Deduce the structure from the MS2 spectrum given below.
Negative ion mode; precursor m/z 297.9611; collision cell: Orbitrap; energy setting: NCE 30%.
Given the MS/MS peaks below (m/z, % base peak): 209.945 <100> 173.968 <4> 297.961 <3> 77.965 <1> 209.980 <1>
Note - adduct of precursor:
[M-H]-
Formula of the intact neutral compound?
C8H10ClNO5S2
Tentative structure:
Cc1cc(S(=O)(=O)NCC(O)C(=O)O)sc1Cl
